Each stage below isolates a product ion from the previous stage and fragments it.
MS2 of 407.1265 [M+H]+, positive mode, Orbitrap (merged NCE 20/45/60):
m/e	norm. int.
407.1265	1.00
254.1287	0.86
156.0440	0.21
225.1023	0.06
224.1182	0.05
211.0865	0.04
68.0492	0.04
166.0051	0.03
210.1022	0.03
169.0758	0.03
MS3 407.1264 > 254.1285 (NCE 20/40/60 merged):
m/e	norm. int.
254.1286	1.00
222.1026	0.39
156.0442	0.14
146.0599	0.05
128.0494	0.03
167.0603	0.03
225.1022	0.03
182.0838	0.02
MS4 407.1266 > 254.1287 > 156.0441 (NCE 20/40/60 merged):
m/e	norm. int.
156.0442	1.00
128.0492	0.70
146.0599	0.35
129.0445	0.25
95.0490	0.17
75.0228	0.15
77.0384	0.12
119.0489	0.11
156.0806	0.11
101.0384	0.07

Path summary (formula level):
C22H20ClN4O2+ -(C7H4ClNO)-> C15H16N3O+ -(C5H10N2)-> C10H6NO+
- Which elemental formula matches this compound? C22H19ClN4O2
- In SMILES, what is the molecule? CN(C(=O)c1ccc2ncccc2c1)C1CN(Cc2noc3ccc(Cl)cc23)C1
